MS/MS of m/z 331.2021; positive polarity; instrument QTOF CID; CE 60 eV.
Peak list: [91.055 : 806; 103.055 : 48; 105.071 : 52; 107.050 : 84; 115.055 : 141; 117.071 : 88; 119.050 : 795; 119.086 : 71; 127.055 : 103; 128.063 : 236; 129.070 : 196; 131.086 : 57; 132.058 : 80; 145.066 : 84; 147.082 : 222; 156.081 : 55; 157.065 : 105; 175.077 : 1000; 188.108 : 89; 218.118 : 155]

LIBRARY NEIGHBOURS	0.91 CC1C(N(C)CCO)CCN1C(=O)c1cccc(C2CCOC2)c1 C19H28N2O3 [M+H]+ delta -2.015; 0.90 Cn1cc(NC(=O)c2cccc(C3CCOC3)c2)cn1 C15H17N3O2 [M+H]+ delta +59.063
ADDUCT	[M+H]+
NEUTRAL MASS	330.1943
FORMULA	C19H26N2O3
FRAGMENTS	218.118 C13H16NO2+, 175.077 C11H11O2+, 147.082 C10H11O+, 129.070 C10H9+, 128.063 C10H8+, 119.050 C8H7O+, 115.055 C9H7+, 91.055 C7H7+
DIAGNOSTIC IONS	91.055 = benzyl/tropylium
SMILES	CC(C)CC1C(=O)NCCN1C(=O)c1cccc(C2CCOC2)c1
